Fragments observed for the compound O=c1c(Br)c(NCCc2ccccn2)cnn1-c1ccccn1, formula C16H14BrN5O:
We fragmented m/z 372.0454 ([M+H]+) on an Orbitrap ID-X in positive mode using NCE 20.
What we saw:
M/Z Int. Annotation
372.045 1.00 C16H15BrN5O+
121.040 0.73
292.119 0.43 C16H14N5O+
172.087 0.32
264.124 0.28 C15H14N5+
106.065 0.26 C7H8N+
252.013 0.22
198.066 0.14 C11H8N3O+
